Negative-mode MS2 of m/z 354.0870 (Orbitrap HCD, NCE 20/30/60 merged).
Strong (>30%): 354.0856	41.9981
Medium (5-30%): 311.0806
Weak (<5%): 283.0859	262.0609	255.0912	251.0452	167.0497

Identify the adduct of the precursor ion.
[M-H]-
Monoisotopic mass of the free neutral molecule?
355.0957
What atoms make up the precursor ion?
C21H12N3O3-
Major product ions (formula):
311.0806 C20H11N2O2-; 283.0859 C19H11N2O-; 41.9981 CNO-
What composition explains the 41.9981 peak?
CNO-
NEUTRAL_LOSSES:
CHNO (isocyanic acid) to 311.0806
What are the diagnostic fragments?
41.9981 = cyanate
Neutral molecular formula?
C21H13N3O3
Ring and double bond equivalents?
17
Class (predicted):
Diazanaphthalenes / Benzodiazines
Does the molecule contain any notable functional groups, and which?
lactam, phenol, benzene ring, pyrimidine
Give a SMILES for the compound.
O=c1c2ccccc2nc2n1-c1c(O)cccc1C(=O)Nc1ccccc1-2
